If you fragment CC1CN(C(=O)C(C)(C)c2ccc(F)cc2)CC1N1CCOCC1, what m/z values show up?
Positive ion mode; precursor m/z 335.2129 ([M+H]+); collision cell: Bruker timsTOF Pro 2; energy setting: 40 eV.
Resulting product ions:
**above 30% of base peak** 109.045 [C7H6F+]; 137.077 [C9H10F+]
**below 5%** 84.080 [C5H10N+]; 154.123 [C9H16NO+]; 248.145 [C15H19FNO+]; 293.166 [C16H22FN2O2+]
